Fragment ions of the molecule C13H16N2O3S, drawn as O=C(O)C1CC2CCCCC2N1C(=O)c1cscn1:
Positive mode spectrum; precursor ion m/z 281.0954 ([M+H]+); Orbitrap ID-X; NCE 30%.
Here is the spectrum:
79.0541;7 [C6H7+] 81.0698;6 [C6H9+] 107.0854;18 [C8H11+] 111.9853;12 [C4H2NOS+] 124.1118;4 [C8H14N+] 129.0116;30 [C4H5N2OS+] 129.9956;21 135.0804;4 [C9H11O+] 141.0116;5 [C5H5N2OS+] 155.0272;20 [C6H7N2OS+] 217.0790;3 [C12H13N2S+] 235.0897;100 [C12H15N2OS+] 281.0952;4 [C13H17N2O3S+]
